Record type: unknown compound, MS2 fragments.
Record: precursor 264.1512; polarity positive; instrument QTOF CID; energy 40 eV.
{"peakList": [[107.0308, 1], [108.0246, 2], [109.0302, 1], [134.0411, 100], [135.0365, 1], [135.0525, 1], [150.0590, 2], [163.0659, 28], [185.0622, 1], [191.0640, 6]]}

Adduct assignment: [M+H]+
Exact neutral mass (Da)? 263.1434
Looking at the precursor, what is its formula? C14H19FN3O+
Can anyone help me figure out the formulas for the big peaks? 163.0659 C9H8FN2+, 134.0411 C8H5FN+
Write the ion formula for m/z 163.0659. C9H8FN2+
Mass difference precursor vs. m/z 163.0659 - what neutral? C5H11NO
Formula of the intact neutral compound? C14H18FN3O
Rings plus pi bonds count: 7
Functional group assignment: amide, tertiary amine, nitrile, benzene ring, aryl fluoride
What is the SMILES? CC(C)(C)N(CC(N)=O)Cc1ccc(F)cc1C#N
